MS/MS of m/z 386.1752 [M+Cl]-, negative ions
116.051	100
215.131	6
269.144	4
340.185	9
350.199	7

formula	C20H25N5O
fragments	350.199 C20H24N5O-; 215.131 C12H15N4-; 116.051 C8H6N-
smiles	c1(CC(=O)NCC2CCCN(C)C2c2cncn2C)ccc(C#N)cc1
instrument	Bruker timsTOF Pro 2
collision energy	40 eV
ccs	192.7
